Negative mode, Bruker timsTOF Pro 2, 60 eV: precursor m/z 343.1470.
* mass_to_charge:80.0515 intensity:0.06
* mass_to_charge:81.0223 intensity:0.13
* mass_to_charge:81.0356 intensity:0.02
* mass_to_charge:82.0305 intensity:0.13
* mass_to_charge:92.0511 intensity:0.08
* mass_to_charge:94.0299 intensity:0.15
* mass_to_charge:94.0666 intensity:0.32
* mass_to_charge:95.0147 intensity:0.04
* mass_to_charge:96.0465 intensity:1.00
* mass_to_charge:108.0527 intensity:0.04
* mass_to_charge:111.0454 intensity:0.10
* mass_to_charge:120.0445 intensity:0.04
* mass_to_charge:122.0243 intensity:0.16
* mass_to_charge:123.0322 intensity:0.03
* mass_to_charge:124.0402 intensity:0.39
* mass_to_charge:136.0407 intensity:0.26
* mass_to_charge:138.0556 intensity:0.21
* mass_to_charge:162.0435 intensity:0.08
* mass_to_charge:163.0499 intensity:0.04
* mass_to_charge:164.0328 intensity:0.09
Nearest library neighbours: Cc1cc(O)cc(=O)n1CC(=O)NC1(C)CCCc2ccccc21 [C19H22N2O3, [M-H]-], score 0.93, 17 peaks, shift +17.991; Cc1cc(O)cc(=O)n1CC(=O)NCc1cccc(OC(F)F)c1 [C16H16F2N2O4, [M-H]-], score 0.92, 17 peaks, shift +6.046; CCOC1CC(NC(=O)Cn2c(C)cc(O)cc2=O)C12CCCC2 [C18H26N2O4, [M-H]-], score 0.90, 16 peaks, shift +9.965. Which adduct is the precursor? [M-H]-. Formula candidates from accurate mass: C21H25ClO2 (-0.1 ppm), C19H21FN2O3 (+1.9 ppm), C11H20N8O5 (-4.0 ppm), C22H20N2O2 (+5.2 ppm), C17H29O3PS (-9.4 ppm); 64 CHNOPSFCl formulas within 10 ppm. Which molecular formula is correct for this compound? C19H21FN2O3. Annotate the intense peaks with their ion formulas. 164.0328 C8H6NO3-, 138.0556 C7H8NO2-, 136.0407 C7H6NO2-, 124.0402 C6H6NO2-, 122.0243 C6H4NO2-, 94.0666 C6H8N-, 94.0299 C5H4NO-, 81.0223 C4H3NO-. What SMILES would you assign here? Cc1cc(O)cc(=O)n1CC(=O)NCC1(Cc2ccc(F)cc2)CC1.
